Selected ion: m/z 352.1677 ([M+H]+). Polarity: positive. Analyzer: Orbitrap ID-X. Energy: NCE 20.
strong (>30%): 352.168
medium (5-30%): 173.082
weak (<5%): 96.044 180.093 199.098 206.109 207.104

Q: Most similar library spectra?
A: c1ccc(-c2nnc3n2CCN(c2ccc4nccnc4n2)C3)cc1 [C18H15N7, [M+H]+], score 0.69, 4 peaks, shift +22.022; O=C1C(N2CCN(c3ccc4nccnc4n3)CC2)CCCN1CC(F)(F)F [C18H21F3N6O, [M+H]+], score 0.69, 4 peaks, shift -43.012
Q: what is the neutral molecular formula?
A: C18H18FN7
Q: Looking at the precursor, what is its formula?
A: C18H19FN7+
Q: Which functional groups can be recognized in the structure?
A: pyridine, piperazine, pyrimidine, aryl fluoride
Q: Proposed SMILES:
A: Fc1c(C2CC2)ncnc1N1CCN(c2ncnc3cnccc23)CC1
